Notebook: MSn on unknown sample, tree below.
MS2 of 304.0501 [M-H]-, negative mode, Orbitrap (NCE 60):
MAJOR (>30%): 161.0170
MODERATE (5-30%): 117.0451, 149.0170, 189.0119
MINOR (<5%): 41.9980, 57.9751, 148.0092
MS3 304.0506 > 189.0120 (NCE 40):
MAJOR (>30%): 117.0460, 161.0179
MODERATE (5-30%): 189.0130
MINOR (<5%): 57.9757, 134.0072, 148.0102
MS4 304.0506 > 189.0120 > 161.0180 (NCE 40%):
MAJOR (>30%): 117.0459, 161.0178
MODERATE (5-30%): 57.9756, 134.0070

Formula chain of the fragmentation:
C12H10N5O3S- -(C3H5N3O2)-> C9H5N2OS- -(CO)-> C8H5N2S-
Question: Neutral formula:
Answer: C12H11N5O3S
Question: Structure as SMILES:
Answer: COc1nonc1NC(=O)CSc1nc2ccccc2[nH]1
